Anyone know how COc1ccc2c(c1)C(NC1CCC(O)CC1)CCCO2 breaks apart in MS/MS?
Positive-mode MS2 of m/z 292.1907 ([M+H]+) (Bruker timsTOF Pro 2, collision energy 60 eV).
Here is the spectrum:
77.0392   0.24 C6H5+
91.0549   0.75 C7H7+
107.0497   0.13 C7H7O+
109.0653   0.08 C7H9O+
115.0547   0.20 C9H7+
117.0704   0.09 C9H9+
119.0497   0.09 C8H7O+
121.0653   1.00 C8H9O+
131.0496   0.07 C9H7O+
137.0601   0.09 C8H9O2+
147.0446   0.20 C9H7O2+
162.0675   0.06 C10H10O2+
Collision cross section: 172.4
